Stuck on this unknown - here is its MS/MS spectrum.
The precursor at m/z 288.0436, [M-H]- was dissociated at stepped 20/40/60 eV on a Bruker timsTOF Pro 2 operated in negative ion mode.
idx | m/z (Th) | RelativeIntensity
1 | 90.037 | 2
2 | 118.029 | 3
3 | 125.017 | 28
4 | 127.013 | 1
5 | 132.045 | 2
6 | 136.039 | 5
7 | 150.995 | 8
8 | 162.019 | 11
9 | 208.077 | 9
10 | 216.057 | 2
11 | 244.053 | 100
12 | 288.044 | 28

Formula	C15H12ClNO3
Groups	carboxylic acid; amide; benzene ring; aryl chloride
Smiles	O=C(Cc1ccccc1Cl)Nc1cccc(C(=O)O)c1
